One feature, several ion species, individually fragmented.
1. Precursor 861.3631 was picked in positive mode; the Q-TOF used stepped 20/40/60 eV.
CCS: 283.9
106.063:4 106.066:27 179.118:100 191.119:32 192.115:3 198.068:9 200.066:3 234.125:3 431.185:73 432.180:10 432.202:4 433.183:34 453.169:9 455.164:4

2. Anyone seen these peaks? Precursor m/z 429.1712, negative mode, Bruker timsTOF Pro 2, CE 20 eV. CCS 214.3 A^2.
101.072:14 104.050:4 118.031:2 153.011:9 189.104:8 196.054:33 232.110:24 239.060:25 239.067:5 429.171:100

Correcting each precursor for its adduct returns 430.1779 from 861.3631 as [2M+H]+, 430.1785 from 429.1712 as [M-H]-.
{"formula": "C22H27ClN4O3", "fragments": "from the [2M+H]+ precursor, 431.185 C22H28ClN4O3+; 198.068 C10H13ClNO+; 191.119 C11H15N2O+; 179.118 C10H15N2O+; 106.066 C7H8N+", "name": "2-(2-chlorophenyl)-N-[(4-{[(propan-2-yl)carbamoyl]amino}phenyl)methyl]morpholine-4-carboxamide", "smiles": "N(C(=O)Nc1ccc(CNC(=O)N2CCOC(c3ccccc3Cl)C2)cc1)C(C)C"}
